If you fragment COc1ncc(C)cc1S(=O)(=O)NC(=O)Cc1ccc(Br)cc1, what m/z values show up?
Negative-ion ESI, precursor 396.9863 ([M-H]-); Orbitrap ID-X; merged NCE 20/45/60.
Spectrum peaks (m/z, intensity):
Ion m/z | Relative intensity
:--- | :---
41.998 | 16
77.965 | 8
78.918 | 100
79.981 | 4
92.050 | 2
95.037 | 2
122.048 | 21
123.032 | 10
138.056 | 4
168.966 | 3
201.034 | 39
396.986 | 96
